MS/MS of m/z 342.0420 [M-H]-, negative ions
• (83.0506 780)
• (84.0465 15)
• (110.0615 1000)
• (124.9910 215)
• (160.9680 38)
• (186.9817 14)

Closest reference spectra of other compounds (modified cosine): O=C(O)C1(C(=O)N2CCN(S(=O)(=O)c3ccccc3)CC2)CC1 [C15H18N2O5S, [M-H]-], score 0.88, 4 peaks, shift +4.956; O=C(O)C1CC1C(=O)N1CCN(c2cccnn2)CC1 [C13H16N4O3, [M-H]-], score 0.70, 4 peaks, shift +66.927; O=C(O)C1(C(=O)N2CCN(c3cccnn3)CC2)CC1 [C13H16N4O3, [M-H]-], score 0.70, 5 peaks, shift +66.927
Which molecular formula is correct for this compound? C14H15Cl2N3O3
Annotated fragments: 124.9910 C5H2ClN2-; 110.0615 C6H8NO-; 83.0506 C5H7O-
Resolved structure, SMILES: O=C(O)C1(C(=O)N2CCN(c3ncc(Cl)cc3Cl)CC2)CC1
What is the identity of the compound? 1-[4-(3,5-dichloropyridin-2-yl)piperazine-1-carbonyl]cyclopropane-1-carboxylic acid
Instrument: Bruker timsTOF Pro 2
Collision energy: 60 eV
CCS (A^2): 182.1
